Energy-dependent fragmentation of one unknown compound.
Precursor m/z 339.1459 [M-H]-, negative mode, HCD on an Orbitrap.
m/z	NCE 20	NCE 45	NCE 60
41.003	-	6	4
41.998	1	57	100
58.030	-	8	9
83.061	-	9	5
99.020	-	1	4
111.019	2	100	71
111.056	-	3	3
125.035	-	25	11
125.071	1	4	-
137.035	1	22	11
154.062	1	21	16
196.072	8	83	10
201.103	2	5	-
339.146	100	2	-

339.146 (C18H19N4O3-) dominates at low energy and 41.998 (CNO-) at high energy.
FRAGMENTS	196.072 C8H10N3O3-; 154.062 C6H8N3O2-; 137.035 C6H5N2O2-; 125.035 C5H5N2O2-; 111.019 C4H3N2O2-; 41.998 CNO-
FORMULA	C18H20N4O3
SMILES	Cc1ccc2[nH]cc(CCC(=O)N3CCN4C(=O)NC(=O)C4C3)c2c1
